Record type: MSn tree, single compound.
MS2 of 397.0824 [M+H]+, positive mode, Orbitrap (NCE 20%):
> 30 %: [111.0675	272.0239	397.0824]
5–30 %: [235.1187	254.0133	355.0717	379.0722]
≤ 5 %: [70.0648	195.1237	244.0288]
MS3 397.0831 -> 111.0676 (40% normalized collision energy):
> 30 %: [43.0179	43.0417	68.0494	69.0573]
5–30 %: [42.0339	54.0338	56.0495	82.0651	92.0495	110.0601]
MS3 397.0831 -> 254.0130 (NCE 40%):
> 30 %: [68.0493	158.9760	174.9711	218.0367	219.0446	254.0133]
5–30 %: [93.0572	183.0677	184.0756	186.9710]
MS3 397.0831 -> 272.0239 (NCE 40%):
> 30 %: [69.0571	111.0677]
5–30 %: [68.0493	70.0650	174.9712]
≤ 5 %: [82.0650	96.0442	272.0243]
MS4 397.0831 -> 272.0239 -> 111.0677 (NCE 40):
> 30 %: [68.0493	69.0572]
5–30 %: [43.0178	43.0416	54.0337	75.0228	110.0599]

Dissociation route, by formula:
C17H19Cl2N4O3+ -(C11H10Cl2N3O2)-> C6H9NO+
C17H19Cl2N4O3+ -(C5H9N3O2)-> C12H10Cl2NO+
C17H19Cl2N4O3+ -(C5H7N3O)-> C12H12Cl2NO2+ -(C6H3Cl2O)-> C6H9NO+
Formula	C17H18Cl2N4O3
Smiles	CC(=O)Nc1cnn(C2CCN(C(=O)COc3ccc(Cl)cc3Cl)C2)c1
